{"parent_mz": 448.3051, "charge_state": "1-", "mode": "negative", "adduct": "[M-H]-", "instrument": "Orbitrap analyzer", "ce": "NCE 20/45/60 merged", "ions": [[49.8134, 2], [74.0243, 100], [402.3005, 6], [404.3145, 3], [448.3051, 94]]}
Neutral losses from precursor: CH2O2 (formic acid (or H2O + CO)) to 402.3005
Predicted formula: C26H43NO5
Rings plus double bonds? 6
Proposed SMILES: CC(CCC(=O)NCC(=O)O)C1CCC2C3CCC4CC(O)CCC4(C)C3CC(O)C12C
Proper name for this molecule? Glycodeoxycholic acid
